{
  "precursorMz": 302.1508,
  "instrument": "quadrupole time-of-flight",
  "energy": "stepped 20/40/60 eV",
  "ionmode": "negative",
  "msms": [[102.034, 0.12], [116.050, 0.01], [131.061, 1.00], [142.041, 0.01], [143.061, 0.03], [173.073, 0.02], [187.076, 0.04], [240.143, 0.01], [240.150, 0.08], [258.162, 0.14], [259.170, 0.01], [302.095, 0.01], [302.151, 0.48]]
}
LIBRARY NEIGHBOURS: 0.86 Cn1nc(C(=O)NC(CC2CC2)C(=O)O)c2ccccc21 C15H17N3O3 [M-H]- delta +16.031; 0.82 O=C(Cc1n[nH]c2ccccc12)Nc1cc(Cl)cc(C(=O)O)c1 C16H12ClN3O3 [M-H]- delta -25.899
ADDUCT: [M-H]-
CANDIDATE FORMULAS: C16H21N3O3 (-0.7 ppm), C11H21F4N3O2 (+3.6 ppm), C9H18FN9O2 (+4.4 ppm), C16H24ClF2N (+5.1 ppm); 22 CHNOPSFCl formulas within 10 ppm
FORMULA: C16H21N3O3
PRECURSOR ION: C16H20N3O3-
SMILES: Cn1nc(C(=O)N(CC(=O)O)CC(C)(C)C)c2ccccc21
NAME: 2-[N-(2,2-dimethylpropyl)-1-(1-methyl-1H-indazol-3-yl)formamido]acetic acid
